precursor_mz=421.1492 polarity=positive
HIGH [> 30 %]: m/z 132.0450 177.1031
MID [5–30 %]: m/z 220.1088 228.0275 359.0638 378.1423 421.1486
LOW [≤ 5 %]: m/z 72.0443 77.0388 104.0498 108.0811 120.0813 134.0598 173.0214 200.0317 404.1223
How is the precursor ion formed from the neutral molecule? [M+H]+
State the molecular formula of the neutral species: C20H19F3N4O3
Tentative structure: CN(C)C(=O)Nc1cccc(CNC(=O)c2cc3c(OC(F)(F)F)cccc3[nH]2)c1
Instrument: Bruker timsTOF Pro 2
CE: stepped 20/40/60 eV
CCS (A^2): 202.3
